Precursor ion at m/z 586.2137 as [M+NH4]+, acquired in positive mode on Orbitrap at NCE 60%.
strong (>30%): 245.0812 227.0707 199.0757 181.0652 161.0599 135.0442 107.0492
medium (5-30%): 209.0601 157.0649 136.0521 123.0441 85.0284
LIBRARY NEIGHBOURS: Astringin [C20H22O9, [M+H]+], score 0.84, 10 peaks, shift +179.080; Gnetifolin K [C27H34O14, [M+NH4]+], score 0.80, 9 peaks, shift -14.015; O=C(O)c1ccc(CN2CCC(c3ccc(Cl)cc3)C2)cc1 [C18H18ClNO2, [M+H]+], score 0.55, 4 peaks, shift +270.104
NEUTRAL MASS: 568.1792
FORMULA: C26H32O14
CLASS: Phenylpropanoids and polyketides > Stilbenes > Stilbene glycosides
NP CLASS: Shikimates and Phenylpropanoids > Stilbenoids
SMILES: OCC1OC(Oc2cc(O)cc(C=Cc3ccc(OC4OC(CO)C(O)C(O)C4O)cc3O)c2)C(O)C(O)C1O
NAME: Mulberroside A
